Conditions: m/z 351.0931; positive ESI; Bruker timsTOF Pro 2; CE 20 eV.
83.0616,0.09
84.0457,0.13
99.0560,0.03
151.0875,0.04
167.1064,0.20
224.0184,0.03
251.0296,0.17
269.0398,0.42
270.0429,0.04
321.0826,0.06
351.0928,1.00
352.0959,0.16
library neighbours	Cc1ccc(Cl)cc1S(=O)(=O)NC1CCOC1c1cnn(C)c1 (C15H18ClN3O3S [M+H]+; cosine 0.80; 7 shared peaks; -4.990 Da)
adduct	[M+H]+
candidate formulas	C13H20FN2O4PS (-2.1 ppm), C9H23ClN4O4S2 (+2.6 ppm), C15H15FN4O3S (+2.7 ppm), C18H11F5N2 (+4.5 ppm); 116 CHNOPSFCl formulas within 10 ppm
formula	C15H15FN4O3S
neutral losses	CH2O (formaldehyde) to 321.0826
smiles	Cn1cc(C2OCCC2NS(=O)(=O)c2cccc(F)c2C#N)cn1
